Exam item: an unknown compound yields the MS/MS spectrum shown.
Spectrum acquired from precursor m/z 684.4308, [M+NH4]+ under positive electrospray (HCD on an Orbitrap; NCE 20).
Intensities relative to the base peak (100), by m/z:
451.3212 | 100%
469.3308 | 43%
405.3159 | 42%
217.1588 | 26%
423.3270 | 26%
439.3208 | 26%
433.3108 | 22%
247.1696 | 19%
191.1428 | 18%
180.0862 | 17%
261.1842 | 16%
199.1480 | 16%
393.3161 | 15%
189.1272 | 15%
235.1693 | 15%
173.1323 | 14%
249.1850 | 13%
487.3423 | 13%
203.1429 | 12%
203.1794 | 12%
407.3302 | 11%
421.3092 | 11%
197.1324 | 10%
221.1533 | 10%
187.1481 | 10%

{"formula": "C36H58O11", "name": "chebuloside II", "smiles": "CC1(C)CCC2(C(=O)OC3OC(CO)C(O)C(O)C3O)CCC3(C)C(=CCC4C5(C)CC(O)C(O)C(C)(CO)C5C(O)CC43C)C2C1", "main_family": "Combretaceae"}
